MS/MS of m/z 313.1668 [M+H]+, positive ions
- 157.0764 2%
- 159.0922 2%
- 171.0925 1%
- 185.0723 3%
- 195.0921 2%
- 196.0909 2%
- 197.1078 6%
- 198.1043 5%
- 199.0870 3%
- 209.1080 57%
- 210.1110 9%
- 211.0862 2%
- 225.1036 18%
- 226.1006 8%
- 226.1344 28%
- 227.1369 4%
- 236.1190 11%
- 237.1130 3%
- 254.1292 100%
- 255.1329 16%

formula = C17H20N4O2
fragments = 254.1292 C15H16N3O+; 226.1344 C14H16N3+; 209.1080 C14H13N2+
smiles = c1c(C(N)=O)c(C2CCCN(C(C)=O)C2)nn1-c1ccccc1
instrument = Bruker timsTOF Pro 2
collision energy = 40 eV
ccs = 172.5
